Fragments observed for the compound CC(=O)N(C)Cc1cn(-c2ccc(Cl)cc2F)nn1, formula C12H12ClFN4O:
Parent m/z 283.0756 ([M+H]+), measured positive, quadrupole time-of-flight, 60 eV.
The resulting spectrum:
<pre>
74.0152=12
75.0226=14
99.0230=51
100.0217=42
108.9842=17
120.0372=24
126.0343=52
127.0418=100
128.9906=23
135.0000=13
147.0485=25
162.0107=11
</pre>
Collision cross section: 159.8
